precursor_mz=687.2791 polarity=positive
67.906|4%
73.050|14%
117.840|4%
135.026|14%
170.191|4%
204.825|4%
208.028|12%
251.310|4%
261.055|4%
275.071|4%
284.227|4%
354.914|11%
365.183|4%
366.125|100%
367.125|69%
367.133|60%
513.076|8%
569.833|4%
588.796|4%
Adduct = [2M+H]+
Formula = C18H21N3O2S
Instrument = Bruker timsTOF Pro 2
Collision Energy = 60 eV
Ccs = 242.3
